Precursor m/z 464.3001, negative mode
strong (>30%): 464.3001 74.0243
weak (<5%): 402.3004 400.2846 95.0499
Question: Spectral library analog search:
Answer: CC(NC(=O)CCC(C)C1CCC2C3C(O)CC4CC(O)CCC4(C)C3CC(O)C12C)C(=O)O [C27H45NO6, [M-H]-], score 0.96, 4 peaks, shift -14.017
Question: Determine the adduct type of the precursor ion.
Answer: [M-H]-
Question: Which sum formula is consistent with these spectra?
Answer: C26H43NO6
Question: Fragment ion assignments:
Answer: 402.3004 C25H40NO3-; 400.2846 C25H38NO3-; 74.0243 C2H4NO2-
Question: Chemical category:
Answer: Steroids and steroid derivatives / Bile acids, alcohols and derivatives
Question: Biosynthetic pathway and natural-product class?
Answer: Terpenoids > Steroids
Question: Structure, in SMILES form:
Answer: CC(CCC(=O)NCC(=O)O)C1CCC2C3C(O)CC4CC(O)CCC4(C)C3CC(O)C12C
Question: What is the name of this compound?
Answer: Glycocholic acid
Question: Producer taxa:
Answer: Homo sapiens
Question: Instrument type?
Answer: Orbitrap ID-X
Question: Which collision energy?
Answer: stepped or merged NCE 20/60
